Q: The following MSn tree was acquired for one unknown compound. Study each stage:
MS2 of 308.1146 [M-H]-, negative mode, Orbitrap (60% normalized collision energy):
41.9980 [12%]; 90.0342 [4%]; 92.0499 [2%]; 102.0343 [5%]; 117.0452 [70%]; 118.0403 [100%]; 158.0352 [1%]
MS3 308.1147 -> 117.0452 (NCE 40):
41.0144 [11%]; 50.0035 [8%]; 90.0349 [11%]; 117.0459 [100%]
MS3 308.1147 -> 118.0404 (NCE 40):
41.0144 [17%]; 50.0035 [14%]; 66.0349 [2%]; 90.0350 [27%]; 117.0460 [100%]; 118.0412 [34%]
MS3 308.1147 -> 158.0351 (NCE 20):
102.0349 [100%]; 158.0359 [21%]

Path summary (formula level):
C16H14N5O2- -(C9H9N3O2)-> C7H5N2-
C16H14N5O2- -(C10H10N2O2)-> C6H4N3-
C16H14N5O2- -(C8H10N2O)-> C8H4N3O-
1. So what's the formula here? C16H15N5O2
2. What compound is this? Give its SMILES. COc1ccccc1C=NNC(=O)Cn1nc2ccccc2n1
3. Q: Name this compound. 2-(2H-benzotriazol-2-yl)-N'-[(E)-(2-methoxyphenyl)methylidene]acetohydrazide
